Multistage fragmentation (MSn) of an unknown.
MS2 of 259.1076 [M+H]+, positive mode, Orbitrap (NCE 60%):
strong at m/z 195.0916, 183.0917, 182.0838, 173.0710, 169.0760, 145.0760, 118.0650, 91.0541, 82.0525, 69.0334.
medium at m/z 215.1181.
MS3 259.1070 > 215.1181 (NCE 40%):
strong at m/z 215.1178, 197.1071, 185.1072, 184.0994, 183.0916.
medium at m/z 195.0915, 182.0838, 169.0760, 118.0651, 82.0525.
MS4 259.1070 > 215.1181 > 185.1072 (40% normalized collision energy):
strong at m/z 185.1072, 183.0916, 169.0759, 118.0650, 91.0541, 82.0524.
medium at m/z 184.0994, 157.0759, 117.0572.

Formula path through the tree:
C14H15N2O3+ -(CO2)-> C13H15N2O+ -(CH2O)-> C12H13N2+
1. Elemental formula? C14H14N2O3
2. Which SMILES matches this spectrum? O=C(O)C1CCOC1c1nccn1-c1ccccc1
